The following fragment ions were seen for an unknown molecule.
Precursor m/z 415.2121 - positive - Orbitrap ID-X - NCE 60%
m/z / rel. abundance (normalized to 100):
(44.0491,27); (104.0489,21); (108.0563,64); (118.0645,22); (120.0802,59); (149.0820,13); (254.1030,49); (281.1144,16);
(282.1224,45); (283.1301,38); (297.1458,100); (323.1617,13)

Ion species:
[M]+
Monoisotopic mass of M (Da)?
415.2121
If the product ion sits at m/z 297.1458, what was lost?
C8H8N
Formula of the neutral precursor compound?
C23H25N7O
Degree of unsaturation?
15
Proposed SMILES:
COc1ccc(Nc2nc(N3CCN(c4ccccc4)CC3)c3cnn(C)c3n2)cc1
